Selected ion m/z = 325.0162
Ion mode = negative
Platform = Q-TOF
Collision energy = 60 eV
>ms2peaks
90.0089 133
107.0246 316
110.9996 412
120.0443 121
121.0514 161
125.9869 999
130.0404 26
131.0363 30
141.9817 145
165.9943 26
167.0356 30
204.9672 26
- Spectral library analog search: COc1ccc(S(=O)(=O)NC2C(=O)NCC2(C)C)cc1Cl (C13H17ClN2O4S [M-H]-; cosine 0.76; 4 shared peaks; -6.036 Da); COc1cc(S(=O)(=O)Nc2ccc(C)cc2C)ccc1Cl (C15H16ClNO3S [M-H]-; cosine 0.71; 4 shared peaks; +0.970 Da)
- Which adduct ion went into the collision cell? [M-H]-
- Composition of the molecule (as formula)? C12H11ClN4O3S
- Putative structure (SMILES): COc1ccc(S(=O)(=O)Nc2[nH]nc(C)c2C#N)cc1Cl
- Putative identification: 3-chloro-N-(4-cyano-3-methyl-1H-pyrazol-5-yl)-4-methoxybenzene-1-sulfonamide
